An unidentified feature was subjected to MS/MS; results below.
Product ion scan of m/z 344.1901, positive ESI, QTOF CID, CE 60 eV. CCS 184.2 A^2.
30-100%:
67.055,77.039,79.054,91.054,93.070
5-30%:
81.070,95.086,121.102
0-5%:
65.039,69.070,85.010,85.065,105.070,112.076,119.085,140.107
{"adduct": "[M+H]+", "formula": "C17H29NO4S", "smiles": "CCOC1CC(N(C)C(=O)C2CCS(=O)(=O)C2)C12CCCCC2"}
